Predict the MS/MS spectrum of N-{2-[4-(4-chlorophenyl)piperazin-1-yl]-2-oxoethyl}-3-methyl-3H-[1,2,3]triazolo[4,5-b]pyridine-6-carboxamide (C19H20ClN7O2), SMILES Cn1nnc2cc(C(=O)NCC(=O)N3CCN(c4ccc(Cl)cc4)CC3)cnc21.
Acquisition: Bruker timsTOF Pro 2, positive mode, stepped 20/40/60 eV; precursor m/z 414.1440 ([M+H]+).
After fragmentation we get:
m/z, 相対強度 %, 帰属
78.0342, 6, C5H4N+
105.0454, 10, C6H5N2+
119.0736, 9, C8H9N+
133.0404, 38, 
154.0424, 18, C8H9ClN+
161.0465, 55, C7H5N4O+
190.0729, 9, C8H8N5O+
197.0844, 100, C10H14ClN2+
218.0674, 15, C9H8N5O2+
414.1446, 12, C19H21ClN7O2+
CCS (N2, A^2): 198.9
